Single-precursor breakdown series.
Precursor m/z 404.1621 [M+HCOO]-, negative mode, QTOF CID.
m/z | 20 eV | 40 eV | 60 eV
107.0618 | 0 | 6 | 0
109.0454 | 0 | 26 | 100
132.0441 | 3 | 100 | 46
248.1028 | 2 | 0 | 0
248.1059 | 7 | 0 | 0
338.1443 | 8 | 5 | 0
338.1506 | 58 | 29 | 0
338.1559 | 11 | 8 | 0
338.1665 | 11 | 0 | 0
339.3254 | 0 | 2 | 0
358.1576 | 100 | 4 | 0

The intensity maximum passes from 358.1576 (C19H21FN3O3-) at low energy to 109.0454 (C7H6F-) at high energy.
Formula: C19H22FN3O3
Smiles: O=C(Cc1ccccc1F)NCC1CC(c2nc(C3CC3)no2)CC1O
